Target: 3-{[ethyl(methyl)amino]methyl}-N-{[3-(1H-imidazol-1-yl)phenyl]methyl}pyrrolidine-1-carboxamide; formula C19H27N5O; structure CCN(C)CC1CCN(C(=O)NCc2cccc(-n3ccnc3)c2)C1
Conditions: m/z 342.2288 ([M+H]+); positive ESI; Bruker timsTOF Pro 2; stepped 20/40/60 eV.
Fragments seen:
           m/z Intensität (%)      Zuordnung
--------------------------------------------
        72.081             29        C4H10N+
        84.081              6        C5H10N+
       130.066              6
       143.155              6       C8H19N2+
       157.077             10       C10H9N2+
       158.084             18      C10H10N2+
       169.134             28      C9H17N2O+
       200.083             65     C11H10N3O+
       342.229            100     C19H28N5O+
CCS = 176.4
